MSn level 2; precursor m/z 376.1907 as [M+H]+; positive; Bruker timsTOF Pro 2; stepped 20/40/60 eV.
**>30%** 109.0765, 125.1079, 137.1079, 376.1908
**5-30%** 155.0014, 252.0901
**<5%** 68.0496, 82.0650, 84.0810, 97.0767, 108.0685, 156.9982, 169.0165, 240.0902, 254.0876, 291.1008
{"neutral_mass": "375.1826", "fragments": "252.0901 C12H15ClN3O+, 155.0014 C6H4ClN2O+, 137.1079 C8H13N2+, 125.1079 C7H13N2+, 109.0765 C6H9N2+, 97.0767 C5H9N2+", "diagnostic_ions": "84.0810 = tetrahydropyridinium (piperidine type)", "formula": "C19H26ClN5O", "rdbe": "9", "smiles": "CCn1nc(C)c(CNc2ncc(C(=O)N3CCCCC3)cc2Cl)c1C"}
